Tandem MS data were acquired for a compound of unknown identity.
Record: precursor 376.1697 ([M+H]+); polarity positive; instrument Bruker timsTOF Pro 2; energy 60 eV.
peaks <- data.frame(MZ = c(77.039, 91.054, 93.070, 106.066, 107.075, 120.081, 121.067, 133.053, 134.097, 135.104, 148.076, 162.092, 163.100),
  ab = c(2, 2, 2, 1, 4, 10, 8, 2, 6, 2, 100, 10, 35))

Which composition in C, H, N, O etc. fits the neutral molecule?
C19H25N3O3S
Substructures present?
aniline nitrogen, sulfonamide, benzene ring, imidazole
Compound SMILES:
CCc1nc(S(=O)(=O)N2CCOc3c(C)cc(C)cc32)cn1CC1CC1
Compound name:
4-{[1-(cyclopropylmethyl)-2-ethyl-1H-imidazol-4-yl]sulfonyl}-6,8-dimethyl-3,4-dihydro-2H-1,4-benzoxazine
